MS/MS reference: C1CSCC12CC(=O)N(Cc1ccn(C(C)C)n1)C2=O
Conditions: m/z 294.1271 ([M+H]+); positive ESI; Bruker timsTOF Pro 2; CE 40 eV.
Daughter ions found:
81.046 100
99.027 5
123.092 32
127.022 5
144.047 3
172.043 11
184.043 2
252.080 13
CCS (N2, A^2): 168.7
